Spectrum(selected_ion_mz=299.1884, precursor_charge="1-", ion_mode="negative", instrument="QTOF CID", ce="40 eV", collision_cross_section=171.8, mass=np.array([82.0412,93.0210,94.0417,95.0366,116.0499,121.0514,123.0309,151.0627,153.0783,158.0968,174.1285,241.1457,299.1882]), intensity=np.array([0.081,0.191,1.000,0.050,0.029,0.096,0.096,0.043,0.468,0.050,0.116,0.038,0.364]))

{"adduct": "[M-H]-", "formula": "C17H24N4O", "smiles": "CC(C)Cc1ccccc1CN1CCOCC1c1nc[nH]n1"}
